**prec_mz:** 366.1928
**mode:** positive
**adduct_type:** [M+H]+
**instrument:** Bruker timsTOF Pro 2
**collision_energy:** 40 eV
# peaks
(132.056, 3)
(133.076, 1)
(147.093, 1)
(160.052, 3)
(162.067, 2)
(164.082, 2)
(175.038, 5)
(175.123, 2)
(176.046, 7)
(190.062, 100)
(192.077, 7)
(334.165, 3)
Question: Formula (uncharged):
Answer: C20H23N5O2
Question: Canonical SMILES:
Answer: COc1c(C(=O)N2CC(C)CN(C)c3ccccc32)cnc2c1cnn2C
